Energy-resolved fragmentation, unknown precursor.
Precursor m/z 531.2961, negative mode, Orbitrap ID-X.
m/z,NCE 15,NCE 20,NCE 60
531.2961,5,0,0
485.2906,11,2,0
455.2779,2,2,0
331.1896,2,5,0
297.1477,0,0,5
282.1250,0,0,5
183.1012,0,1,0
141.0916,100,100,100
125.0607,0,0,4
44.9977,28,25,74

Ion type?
[M+HCOO]-
Product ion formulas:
485.2906 C29H41O6-, 141.0916 C8H13O2-, 44.9977 CHO2-
Formula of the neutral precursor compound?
C29H42O6
Report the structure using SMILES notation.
CC12CCC(=O)C=C1CCC1C2C(O)CC2(C)C1CCC2(O)C(=O)COC(=O)CCC1CCCC1
Which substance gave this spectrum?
Hydrocortisone cypionate
